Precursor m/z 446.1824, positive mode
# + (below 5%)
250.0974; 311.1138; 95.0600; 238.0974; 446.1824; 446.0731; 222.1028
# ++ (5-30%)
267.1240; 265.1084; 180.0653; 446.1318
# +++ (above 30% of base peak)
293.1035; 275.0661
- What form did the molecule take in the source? [M+H]+
- What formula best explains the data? C24H23N5O4
- Enter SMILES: COc1cc(NC(=O)N2CCc3c(nc4cc(-c5ccccc5)[nH]n4c3=O)C2)cc(OC)c1
- Which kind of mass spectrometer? Orbitrap ID-X
- Which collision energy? NCE 30
